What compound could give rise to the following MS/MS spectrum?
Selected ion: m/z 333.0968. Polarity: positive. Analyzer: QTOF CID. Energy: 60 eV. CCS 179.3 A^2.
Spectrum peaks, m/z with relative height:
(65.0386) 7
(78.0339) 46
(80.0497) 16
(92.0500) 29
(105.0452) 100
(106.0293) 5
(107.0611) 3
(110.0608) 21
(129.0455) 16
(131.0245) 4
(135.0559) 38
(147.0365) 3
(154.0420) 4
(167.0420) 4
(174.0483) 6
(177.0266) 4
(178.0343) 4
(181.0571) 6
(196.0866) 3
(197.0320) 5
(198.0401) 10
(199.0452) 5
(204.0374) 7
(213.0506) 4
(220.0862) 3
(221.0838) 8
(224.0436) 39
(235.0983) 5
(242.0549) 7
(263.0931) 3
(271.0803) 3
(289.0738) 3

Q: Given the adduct [M+H]+, what is the neutral mass? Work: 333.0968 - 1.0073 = 332.0895 Da.
Mass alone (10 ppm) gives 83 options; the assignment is C16H11F3N4O, error +3.1 ppm, RDBE 12.
Reading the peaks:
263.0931 C15H11N4O+, loss of CHF3
242.0549 C10H7F3N3O+, loss of C6H5N
235.0983 C14H11N4+, loss of C2HF3O
224.0436 C10H5F3N3+, loss of C6H7NO
110.0608 C6H8NO+, loss of C10H4F3N3
106.0293 C6H4NO+, loss of C10H8F3N3
92.0500 C6H6N+, loss of C10H6F3N3O
80.0497 C5H6N+, loss of C11H6F3N3O
78.0339 C5H4N+, loss of C11H8F3N3O
Structural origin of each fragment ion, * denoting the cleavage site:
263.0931 *c1cc(Oc2ccc(C)nc2)nc(-c2cccnc2)n1
242.0549 *Oc1cc(C(F)(F)F)nc(-c2cccnc2)n1
224.0436 *c1cc(C(F)(F)F)nc(-c2cccnc2)n1
110.0608 *Oc1ccc(C)nc1
Annotated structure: 4-[(6-methylpyridin-3-yl)oxy]-2-(pyridin-3-yl)-6-(trifluoromethyl)pyrimidine (C16H11F3N4O), Cc1ccc(Oc2cc(C(F)(F)F)nc(-c3cccnc3)n2)cn1
